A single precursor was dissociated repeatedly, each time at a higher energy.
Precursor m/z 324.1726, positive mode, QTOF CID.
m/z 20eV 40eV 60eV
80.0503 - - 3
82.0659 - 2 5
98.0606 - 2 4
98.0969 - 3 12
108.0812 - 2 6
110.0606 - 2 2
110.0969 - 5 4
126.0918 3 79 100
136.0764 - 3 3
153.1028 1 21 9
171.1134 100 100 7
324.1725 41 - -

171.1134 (C8H15N2O2+) rules the low-energy spectrum, and 126.0918 (C7H12NO+) rules the high-energy one.
adduct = [M+H]+
formula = C16H22FN3O3
smiles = Cc1ccc(NC(=O)C(C)N2CCCC(O)(C(N)=O)C2)c(F)c1
